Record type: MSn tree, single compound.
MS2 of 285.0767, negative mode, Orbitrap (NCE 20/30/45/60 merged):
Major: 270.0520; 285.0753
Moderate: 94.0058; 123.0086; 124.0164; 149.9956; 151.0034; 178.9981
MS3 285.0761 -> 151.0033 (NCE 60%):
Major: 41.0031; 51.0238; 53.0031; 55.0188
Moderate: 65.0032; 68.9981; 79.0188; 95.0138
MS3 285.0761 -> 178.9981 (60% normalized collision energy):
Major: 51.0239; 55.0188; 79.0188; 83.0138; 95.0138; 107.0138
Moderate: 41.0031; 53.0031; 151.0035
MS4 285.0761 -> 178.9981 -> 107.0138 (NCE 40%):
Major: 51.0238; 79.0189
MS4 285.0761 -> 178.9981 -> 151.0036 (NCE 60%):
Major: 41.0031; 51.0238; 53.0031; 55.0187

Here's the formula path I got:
C16H13O5- -(C9H10O)-> C7H3O4-
C16H13O5- -(C8H10)-> C8H3O5- -(C2O3)-> C6H3O2-
C16H13O5- -(C8H10)-> C8H3O5- -(CO)-> C7H3O4-
ADDUCT: [M-H]-
FORMULA: C16H14O5
CLASS: Flavonoids / O-methylated flavonoids
NP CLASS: Shikimates and Phenylpropanoids; Flavonoids; Dihydroflavonols
SMILES: COc1cc2c(cc1O)OC(c1ccccc1)C(O)C2=O
NAME: 7-Hydroxy-6-methoxydihydroflavonol
